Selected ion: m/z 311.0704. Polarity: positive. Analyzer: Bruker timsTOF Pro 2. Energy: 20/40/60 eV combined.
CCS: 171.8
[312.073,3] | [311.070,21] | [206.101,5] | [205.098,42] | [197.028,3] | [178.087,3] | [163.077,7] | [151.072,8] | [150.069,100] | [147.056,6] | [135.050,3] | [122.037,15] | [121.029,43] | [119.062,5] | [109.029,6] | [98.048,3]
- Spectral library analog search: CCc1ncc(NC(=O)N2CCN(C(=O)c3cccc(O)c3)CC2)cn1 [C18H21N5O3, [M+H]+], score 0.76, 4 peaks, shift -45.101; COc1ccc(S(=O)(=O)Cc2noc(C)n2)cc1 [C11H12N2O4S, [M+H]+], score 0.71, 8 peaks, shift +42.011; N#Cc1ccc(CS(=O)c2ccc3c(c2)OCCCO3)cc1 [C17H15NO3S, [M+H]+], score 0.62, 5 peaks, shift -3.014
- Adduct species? [M+H]+
- What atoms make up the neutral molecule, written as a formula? C13H14N2O5S
- Annotated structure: Cc1nc(CS(=O)(=O)c2ccc3c(c2)OCCCO3)no1
